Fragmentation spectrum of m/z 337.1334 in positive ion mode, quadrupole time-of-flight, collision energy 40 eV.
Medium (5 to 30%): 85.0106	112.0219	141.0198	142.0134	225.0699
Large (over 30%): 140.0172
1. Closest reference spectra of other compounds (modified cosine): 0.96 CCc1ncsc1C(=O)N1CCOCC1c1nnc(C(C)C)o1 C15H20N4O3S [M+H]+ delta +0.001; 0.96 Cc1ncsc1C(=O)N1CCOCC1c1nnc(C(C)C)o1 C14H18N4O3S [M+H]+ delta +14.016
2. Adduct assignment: [M+H]+
3. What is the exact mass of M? 336.1256
4. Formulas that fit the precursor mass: C10H23F2N2O6P (-0.2 ppm), C15H20N4O3S (+1.5 ppm), C11H20N4O8 (-5.9 ppm), C12H22Cl2N6O (+8.7 ppm), C13H19F3N4OS (+8.8 ppm); 66 CHNOPSFCl formulas within 10 ppm
5. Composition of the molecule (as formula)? C15H20N4O3S
6. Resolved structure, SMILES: C(=O)(c1scnc1CC)N1CCOC(c2nnc(C(C)C)o2)C1
